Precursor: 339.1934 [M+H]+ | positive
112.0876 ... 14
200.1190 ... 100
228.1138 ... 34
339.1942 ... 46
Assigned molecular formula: C18H22N6O. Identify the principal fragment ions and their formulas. 228.1138 C13H14N3O+, 200.1190 C12H14N3+, 112.0876 C5H10N3+. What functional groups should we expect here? amide, benzene ring, pyrazole. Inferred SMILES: Cc1ccc(-n2nc(NCC(=O)Nc3cc(C)nn3C)cc2C)cc1. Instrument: Bruker timsTOF Pro 2. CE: 20 eV. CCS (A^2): 184.2.
